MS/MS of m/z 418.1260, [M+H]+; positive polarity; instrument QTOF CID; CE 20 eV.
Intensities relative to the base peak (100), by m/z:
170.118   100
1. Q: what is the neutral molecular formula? C17H19ClF3N5O2
2. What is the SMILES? O1CCN(Cc2nnnn2-c2ccc(Cl)cc2C(F)(F)F)CC12CCOCC2
3. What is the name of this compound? 4-({1-[4-chloro-2-(trifluoromethyl)phenyl]-1H-1,2,3,4-tetrazol-5-yl}methyl)-1,9-dioxa-4-azaspiro[5.5]undecane
